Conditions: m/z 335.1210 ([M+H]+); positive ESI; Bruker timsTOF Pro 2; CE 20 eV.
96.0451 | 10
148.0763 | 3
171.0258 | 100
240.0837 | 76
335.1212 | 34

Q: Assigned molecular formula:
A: C17H16F2N2O3
Q: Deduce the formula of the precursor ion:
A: C17H17F2N2O3+
Q: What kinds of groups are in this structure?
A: amide; benzene ring; pyridine; pyrrolidine
Q: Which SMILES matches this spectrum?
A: O=C(c1ccc(OC(F)F)cc1)N1CCC(Oc2ccccn2)C1
